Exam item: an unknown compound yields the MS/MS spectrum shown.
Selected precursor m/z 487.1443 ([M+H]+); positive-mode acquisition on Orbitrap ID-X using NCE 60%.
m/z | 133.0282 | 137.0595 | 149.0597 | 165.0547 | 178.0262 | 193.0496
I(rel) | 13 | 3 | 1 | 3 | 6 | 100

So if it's [M+H]+, the molecule itself is 487.1443 - 1.0073 = 486.1370 Da.
Q: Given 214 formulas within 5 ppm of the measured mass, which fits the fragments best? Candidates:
C21H25F3N4O2S2 -0.2 ppm, 100%
C19H28F2O10S -0.2 ppm, 100%
C15H19FN10O8 -0.2 ppm, 100%
C21H26O13 -0.7 ppm, 100%
C17H22F4N4O8 -0.7 ppm, 100%
Equal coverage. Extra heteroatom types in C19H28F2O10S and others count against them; C21H26O13 stands (-0.7 ppm, RDBE 9).
Candidate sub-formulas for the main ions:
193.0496 C10H9O4+, loss of C11H18O9
178.0262 C9H6O4+, loss of C12H21O9
133.0282 C8H5O2+, loss of C13H22O11
Result: Fabiatrin | C21H26O13 | c1(OC)cc2ccc(=O)oc2cc1OC1OC(COC2OCC(O)C(O)C2O)C(O)C(O)C1O
NP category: Shikimates and Phenylpropanoids / Coumarins / Simple coumarins
